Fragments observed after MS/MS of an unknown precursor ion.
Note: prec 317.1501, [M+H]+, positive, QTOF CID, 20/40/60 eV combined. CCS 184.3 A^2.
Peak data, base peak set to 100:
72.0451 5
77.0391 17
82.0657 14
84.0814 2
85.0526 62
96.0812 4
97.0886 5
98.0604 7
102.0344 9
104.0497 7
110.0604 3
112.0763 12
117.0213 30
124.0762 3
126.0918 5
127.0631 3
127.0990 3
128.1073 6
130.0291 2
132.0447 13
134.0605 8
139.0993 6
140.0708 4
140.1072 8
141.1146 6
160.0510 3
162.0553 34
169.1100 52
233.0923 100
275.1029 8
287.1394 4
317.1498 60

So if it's [M+H]+, the molecule itself is 317.1501 - 1.0073 = 316.1428 Da.
10 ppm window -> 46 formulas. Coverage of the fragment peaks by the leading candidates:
C10H20N8O2S -0.5 ppm, 99%
C17H20N2O4 +1.6 ppm, 99%
C11H21N6O3P +4.9 ppm, 99%
Rather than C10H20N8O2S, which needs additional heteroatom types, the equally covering C17H20N2O4 is selected (+1.6 ppm, RDBE 9).
Explaining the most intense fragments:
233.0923 C12H13N2O3+, loss of C5H8O
169.1100 C9H15NO2+, loss of C8H6NO2
162.0553 C9H8NO2+, loss of C8H13NO2
132.0447 C8H6NO+, loss of C9H15NO3
117.0213 C7H3NO+, loss of C10H18NO3
112.0763 C6H10NO+, loss of C11H11NO3
85.0526 C4H7NO+, loss of C13H14NO3
82.0657 C5H8N+, loss of C12H13NO4
77.0391 C6H5+, loss of C11H16N2O4; phenyl
Putative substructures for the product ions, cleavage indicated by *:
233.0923 *CCN(*)C(=O)COc1ccc(C#N)c(OC)c1
169.1100 *CC(=O)N1CCOCC1C1CC1
162.0553 *COc1ccc(C#N)c(OC)c1
132.0447 *c1ccc(C#N)c(OC)c1
Answer: C17H20N2O4, COc1cc(OCC(=O)N2CCOCC2C2CC2)ccc1C#N
